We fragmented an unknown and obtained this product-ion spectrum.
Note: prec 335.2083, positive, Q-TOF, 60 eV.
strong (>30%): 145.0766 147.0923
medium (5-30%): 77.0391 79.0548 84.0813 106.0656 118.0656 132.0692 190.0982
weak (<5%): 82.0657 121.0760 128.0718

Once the [M+H]+ adduct is accounted for, M = 335.2083 - 1.0073 = 334.2010 Da.
Entry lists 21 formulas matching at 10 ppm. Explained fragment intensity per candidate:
C17H26N4O3 +1.6 ppm, 96%
C11H27N8O2P +4.7 ppm, 33%
C15H23FN8 -5.8 ppm, 89%
C17H26F4N2 -6.5 ppm, 31%
C13H22N10O +9.6 ppm, 96%
Fragment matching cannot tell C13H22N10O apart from C17H26N4O3; the correct formula is C17H26N4O3 (+1.6 ppm, RDBE 7).
How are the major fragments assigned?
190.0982 C10H12N3O+, loss of C7H15NO2
147.0923 C9H11N2+, loss of C8H16N2O3
145.0766 C9H9N2+, loss of C8H18N2O3
106.0656 C7H8N+, loss of C10H19N3O3
79.0548 C6H7+, loss of C11H20N4O3
Conclusion: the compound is Cc1ncc2c(n1)CCC(NC(=O)N1CCCC(OCCO)C1)C2, formula C17H26N4O3.
